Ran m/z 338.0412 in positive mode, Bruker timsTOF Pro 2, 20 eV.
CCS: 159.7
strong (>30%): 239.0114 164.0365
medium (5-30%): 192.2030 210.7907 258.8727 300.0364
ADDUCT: [M+H]+
FORMULA: C11H10F3N3O4S
RDBE: 7
SMILES: COC(=O)c1ccc2c(S(=O)(=O)NCC(F)(F)F)ncn2c1
